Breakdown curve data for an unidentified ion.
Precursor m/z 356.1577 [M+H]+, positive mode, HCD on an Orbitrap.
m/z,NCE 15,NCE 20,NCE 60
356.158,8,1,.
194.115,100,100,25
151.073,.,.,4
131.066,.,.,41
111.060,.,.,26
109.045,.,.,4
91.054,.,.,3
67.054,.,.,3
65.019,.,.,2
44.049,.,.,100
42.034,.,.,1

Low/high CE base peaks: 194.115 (C9H15F3N+) / 44.049 (C2H6N+).
What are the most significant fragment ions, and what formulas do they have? 194.115 C9H15F3N+, 131.066 C7H9F2+, 111.060 C7H8F+, 44.049 C2H6N+. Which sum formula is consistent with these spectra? C17H20F3N3O2. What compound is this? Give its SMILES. c1(CN(C)C2CCC(C(F)(F)F)CC2)nnc(-c2ccccc2O)o1.
